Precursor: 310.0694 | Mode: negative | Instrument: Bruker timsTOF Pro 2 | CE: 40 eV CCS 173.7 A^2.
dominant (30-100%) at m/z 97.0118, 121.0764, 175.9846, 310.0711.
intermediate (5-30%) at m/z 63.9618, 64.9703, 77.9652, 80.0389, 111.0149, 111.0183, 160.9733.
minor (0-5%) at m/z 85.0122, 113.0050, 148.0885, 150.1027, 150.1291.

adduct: [M-H]-
precursor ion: C13H16N3O2S2-
fragments: 175.9846 C5H6NO2S2-; 160.9733 C5H5O2S2-; 121.0764 C7H9N2-; 97.0118 C5H5S-; 80.0389 C4H4N2-; 77.9652 NO2S-; 64.9703 HO2S-; 63.9618 O2S-
formula: C13H17N3O2S2
rdbe: 7
smiles: Cc1ccc(S(=O)(=O)NCC2CCc3nccn3C2)s1
